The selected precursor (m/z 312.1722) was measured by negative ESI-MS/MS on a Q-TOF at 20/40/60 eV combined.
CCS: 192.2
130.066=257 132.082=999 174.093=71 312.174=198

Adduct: [M-H]-
Formula: C18H23N3O2
Precursor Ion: C18H22N3O2-
Fragments: 174.093 C11H12NO-; 132.082 C9H10N-; 130.066 C9H8N-
Smiles: CCCc1noc(CCCC(=O)Nc2ccc3c(c2)CCC3)n1
